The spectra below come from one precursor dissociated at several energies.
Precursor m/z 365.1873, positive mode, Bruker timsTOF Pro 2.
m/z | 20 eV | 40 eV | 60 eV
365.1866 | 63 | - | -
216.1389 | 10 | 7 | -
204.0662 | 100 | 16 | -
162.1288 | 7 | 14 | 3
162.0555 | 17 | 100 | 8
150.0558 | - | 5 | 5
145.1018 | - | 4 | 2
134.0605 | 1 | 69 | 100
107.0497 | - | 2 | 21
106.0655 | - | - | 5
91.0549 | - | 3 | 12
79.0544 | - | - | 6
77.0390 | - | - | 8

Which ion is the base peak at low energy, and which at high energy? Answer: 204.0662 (C11H10NO3+) and 134.0605 (C8H8NO+), respectively.
Adduct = [M+H]+
Fragments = 204.0662 C11H10NO3+, 162.1288 C11H16N+, 162.0555 C9H8NO2+, 134.0605 C8H8NO+, 107.0497 C7H7O+, 91.0549 C7H7+
Formula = C22H24N2O3
Smiles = O=C1COc2ccccc2N1CCC(=O)N1CCCC1Cc1ccccc1
